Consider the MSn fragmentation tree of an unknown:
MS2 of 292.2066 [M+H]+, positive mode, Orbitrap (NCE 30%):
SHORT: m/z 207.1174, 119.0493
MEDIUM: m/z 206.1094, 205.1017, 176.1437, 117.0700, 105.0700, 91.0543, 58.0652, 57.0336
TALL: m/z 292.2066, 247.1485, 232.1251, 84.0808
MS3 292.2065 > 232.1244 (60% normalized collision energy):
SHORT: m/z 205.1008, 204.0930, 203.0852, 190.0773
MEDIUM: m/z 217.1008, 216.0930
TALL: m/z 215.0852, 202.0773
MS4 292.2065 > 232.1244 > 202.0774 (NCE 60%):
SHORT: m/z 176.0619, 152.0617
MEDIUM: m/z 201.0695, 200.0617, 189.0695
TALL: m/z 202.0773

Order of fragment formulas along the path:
C21H26N+ -(C3H10N)-> C18H16+ -(C2H6)-> C16H10+
1. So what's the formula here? C21H25N
2. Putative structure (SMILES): CN(C)CCC=C1c2ccccc2C(C)(C)c2ccccc21
3. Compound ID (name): Melitracen
